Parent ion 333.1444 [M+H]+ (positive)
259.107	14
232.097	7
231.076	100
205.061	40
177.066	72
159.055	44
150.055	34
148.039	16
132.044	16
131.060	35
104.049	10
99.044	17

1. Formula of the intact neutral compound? C17H20N2O5
2. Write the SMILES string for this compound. CCOC(=O)C(CC)c1cc2n(c(=O)c1C#N)CCC21OCCO1
3. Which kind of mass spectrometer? Orbitrap ID-X
4. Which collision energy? NCE 60%
